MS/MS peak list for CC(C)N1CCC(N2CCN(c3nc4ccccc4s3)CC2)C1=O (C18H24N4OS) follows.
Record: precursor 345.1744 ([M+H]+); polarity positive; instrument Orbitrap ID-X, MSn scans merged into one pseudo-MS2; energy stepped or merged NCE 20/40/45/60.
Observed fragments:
BIG PEAKS (over 30%): 109.0105,177.0480 [C9H9N2S+],345.1743 [C18H25N4OS+]. MID-SIZE PEAKS (5 to 30%): 65.0384 [C5H5+],70.0649 [C4H8N+],72.0805 [C4H10N+],96.0806 [C6H10N+],136.0214 [C7H6NS+],146.0711 [C8H8N3+],150.0370,169.1334 [C9H17N2O+],188.1181,203.0636 [C11H11N2S+],246.1059 [C13H16N3S+]. SMALL PEAKS (up to 5%): 117.0571,124.0214.
